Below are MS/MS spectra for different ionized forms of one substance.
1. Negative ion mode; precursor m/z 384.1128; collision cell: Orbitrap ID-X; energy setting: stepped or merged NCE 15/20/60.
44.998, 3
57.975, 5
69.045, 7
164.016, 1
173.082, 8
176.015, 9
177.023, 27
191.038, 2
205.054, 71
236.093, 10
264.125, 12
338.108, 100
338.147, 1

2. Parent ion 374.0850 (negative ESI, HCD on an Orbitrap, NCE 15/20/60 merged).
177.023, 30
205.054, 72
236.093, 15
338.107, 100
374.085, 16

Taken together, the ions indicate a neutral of 339.1146 from 384.1128 as [M+HCOO]-; 339.1156 from 374.0850 as [M+Cl]-.
- Determine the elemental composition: C17H17N5OS
- Which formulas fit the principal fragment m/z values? from the [M+Cl]- precursor, 338.107 C17H16N5OS-; 177.023 C7H5N4S-
- 2D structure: CCn1c(SCC(=O)Nc2ccccc2)nnc1-c1cccnc1
